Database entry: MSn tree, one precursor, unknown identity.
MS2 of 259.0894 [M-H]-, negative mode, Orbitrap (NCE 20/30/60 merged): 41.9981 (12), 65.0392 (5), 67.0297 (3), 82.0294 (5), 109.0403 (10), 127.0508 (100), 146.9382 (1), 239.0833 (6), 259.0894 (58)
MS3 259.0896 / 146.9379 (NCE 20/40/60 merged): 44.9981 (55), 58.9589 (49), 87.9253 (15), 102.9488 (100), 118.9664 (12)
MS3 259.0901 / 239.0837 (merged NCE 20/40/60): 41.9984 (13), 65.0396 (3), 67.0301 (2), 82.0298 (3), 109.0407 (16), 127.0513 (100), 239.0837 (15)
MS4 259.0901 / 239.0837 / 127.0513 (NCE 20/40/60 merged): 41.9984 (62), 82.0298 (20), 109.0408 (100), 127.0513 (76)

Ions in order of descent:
C11H13F2N2O3-, minus FH gives C11H12FN2O3-, minus C6H5FO gives C5H7N2O2-
Q: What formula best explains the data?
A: C11H14F2N2O3
Q: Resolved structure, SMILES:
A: O=C1CCC(NC(=O)C2CCC(F)(F)C2)C(=O)N1
